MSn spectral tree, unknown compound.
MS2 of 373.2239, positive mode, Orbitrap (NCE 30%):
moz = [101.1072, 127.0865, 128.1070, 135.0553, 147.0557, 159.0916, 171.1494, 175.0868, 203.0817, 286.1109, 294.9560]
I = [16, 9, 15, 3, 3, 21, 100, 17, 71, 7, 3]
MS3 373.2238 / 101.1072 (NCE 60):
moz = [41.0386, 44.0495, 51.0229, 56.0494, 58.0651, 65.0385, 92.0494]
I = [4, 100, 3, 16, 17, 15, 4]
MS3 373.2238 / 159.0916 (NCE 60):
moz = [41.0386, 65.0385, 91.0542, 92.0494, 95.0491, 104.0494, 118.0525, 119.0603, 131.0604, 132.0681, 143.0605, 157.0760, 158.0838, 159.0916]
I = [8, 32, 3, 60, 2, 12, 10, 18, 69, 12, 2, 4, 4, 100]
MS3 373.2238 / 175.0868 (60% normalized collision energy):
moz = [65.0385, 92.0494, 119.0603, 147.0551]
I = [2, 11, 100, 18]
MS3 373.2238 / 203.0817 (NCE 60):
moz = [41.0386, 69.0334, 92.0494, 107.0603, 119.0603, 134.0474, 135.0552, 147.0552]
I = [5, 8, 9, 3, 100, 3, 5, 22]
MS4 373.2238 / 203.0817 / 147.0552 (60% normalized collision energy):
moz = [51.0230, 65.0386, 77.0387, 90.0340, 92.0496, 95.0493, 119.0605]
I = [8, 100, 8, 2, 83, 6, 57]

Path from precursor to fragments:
C20H29N4O3+, minus C15H16N2O3 gives C5H13N2+
C20H29N4O3+, minus C10H18N2O3 gives C10H11N2+
C20H29N4O3+, minus C10H18N2O2 gives C10H11N2O+
C20H29N4O3+, minus C9H18N2O gives C11H11N2O2+, minus C3H4O gives C8H7N2O+
ADDUCT	[M+H]+
FORMULA	C20H28N4O3
SMILES	CC(C)C(=O)N1CCCN(C(=O)Nc2ccccc2N2CCCC2=O)CC1
